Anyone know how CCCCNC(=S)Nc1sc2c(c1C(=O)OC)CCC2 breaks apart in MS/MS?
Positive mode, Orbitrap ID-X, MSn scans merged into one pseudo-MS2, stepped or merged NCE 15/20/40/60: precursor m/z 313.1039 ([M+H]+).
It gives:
strong, >30%: 166.0321 [C8H8NOS+],104.0493
medium, 5-30%: 77.0385,51.0229,95.0490,198.0584 [C9H12NO2S+],138.0371 [C7H8NS+],111.0262 [C6H7S+]
